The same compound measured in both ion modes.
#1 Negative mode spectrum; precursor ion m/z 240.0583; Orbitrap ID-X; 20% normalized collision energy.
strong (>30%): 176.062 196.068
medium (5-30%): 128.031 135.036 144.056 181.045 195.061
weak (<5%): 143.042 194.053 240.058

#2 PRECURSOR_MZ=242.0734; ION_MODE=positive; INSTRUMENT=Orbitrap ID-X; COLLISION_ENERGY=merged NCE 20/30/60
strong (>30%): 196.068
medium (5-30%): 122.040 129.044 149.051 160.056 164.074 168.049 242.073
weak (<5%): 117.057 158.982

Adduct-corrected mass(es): 241.0656 from 240.0583 as [M-H]-; 241.0661 from 242.0734 as [M+H]+.
formula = C10H9F2N3O2
fragments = from the [M+H]+ precursor, 196.068 C9H8F2N3+, 149.051 C8H6FN2+, 129.044 C8H5N2+
smiles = Cc1nn(CC(=O)O)c2nc(C(F)F)ccc12
